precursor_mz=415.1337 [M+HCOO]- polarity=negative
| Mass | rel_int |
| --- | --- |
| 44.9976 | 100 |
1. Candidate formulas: C20H22N2O3S (+1.0 ppm), C15H29Cl2N2O2P (+3.0 ppm), C19H27ClO3S (-3.9 ppm); 50 CHNOPSFCl formulas within 5 ppm
2. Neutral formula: C20H22N2O3S
3. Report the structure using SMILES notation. c1cc(C)ccc1N1C(=O)N(c2cccc(C)c2C)C2CS(=O)(=O)CC21
4. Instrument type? Orbitrap ID-X
5. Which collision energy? NCE 60
